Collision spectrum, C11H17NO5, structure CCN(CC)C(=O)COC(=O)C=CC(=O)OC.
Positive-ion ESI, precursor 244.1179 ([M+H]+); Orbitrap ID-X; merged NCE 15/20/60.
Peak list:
big peaks, >30%:
53.0021	74.0961	85.0282	113.0230	132.1017	244.1183
mid-size peaks, 5-30%:
72.0805	86.0962	114.0910
small peaks, <5%:
41.0385	44.0494	171.0288
